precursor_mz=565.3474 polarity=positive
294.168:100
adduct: [2M+Na]+
formula: C14H25NO4
precursor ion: C28H50N2NaO8+
instrument: Bruker timsTOF Pro 2
collision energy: 20 eV
ccs: 233.2
